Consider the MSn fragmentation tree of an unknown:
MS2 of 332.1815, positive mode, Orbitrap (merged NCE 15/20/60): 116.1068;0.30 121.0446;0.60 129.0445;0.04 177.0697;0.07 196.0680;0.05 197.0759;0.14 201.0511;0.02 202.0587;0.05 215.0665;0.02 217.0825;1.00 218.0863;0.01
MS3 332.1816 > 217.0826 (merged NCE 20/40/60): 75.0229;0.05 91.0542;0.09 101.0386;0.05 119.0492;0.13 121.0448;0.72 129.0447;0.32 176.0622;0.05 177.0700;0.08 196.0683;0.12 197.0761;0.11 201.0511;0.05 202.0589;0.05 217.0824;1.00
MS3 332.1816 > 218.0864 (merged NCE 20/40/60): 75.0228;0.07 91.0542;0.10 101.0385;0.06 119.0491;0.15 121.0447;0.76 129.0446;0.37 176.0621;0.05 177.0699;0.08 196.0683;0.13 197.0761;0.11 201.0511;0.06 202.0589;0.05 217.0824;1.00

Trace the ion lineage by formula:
C20H24F2NO+ -(C6H13NO)-> C14H11F2+
- Which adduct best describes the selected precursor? [M+H]+
- Assigned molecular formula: C20H23F2NO
- SMILES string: CC(OCCN1CCCC1)(c1ccc(F)cc1)c1ccc(F)cc1
